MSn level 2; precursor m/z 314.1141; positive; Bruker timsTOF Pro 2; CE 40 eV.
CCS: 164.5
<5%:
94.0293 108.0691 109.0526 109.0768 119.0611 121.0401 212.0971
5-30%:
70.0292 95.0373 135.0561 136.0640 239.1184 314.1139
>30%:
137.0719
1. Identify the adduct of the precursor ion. [M+H]+
2. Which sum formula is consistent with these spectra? C16H15N3O4
3. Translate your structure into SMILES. N1(C(=O)CCc2cccc([N+](=O)[O-])c2)CCOc2ccncc21
4. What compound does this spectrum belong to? 3-(3-nitrophenyl)-1-{2H,3H,4H-pyrido[4,3-b][1,4]oxazin-4-yl}propan-1-one
